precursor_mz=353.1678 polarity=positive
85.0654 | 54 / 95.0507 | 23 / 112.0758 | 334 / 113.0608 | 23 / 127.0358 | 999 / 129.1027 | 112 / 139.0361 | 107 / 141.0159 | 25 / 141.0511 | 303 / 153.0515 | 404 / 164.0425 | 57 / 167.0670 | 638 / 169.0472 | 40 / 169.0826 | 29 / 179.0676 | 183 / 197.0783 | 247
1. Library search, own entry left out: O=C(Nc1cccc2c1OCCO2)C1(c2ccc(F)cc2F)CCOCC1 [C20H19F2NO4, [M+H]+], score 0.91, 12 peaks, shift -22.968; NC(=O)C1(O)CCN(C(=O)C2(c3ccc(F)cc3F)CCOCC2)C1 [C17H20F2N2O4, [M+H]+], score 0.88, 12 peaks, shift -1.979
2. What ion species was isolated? [M+H]+
3. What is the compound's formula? C18H22F2N2O3
4. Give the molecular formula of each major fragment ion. 197.0783 C11H11F2O+, 179.0676 C11H9F2+, 167.0670 C10H9F2+, 153.0515 C9H7F2+, 141.0511 C8H7F2+, 129.1027 C6H13N2O+, 127.0358 C7H5F2+, 112.0758 C6H10NO+
5. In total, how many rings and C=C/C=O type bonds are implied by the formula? 8
6. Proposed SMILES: CC1NC(=O)CCC1NC(=O)C1(c2ccc(F)cc2F)CCOCC1
7. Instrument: Bruker timsTOF Pro 2
8. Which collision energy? 40 eV
9. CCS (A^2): 176.5
